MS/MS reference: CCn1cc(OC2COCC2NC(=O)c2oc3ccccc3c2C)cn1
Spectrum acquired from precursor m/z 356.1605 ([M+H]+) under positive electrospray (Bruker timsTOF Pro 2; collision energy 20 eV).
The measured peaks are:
#Ion m/z	Relative intensity	assignment
125.072	2	C6H9N2O+
126.092	2
153.066	2	C7H9N2O2+
159.045	64	C10H7O2+
163.087	6	C9H11N2O+
176.071	9	C10H10NO2+
181.098	37	C9H13N2O2+
224.103	5	C10H14N3O3+
338.150	9	C19H20N3O3+
356.161	100	C19H22N3O4+
